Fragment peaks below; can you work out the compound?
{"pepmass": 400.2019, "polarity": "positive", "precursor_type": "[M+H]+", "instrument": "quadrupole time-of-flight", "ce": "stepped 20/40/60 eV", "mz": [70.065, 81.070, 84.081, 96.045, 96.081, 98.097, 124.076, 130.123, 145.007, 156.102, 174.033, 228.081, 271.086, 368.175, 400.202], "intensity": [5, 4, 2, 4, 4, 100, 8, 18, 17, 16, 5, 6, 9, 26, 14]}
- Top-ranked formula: C17H29N5O4S
- Name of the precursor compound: 3-methoxy-3-methyl-N-{1-[(1-methyl-1H-pyrazol-4-yl)sulfonyl]piperidin-4-yl}piperidine-1-carboxamide
- Any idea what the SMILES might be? COC1(C)CCCN(C(=O)NC2CCN(S(=O)(=O)c3cnn(C)c3)CC2)C1
